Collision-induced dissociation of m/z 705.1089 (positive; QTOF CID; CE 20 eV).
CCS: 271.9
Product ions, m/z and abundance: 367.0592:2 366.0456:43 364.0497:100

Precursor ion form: [2M+Na]+. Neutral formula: C14H16ClN3O3S.
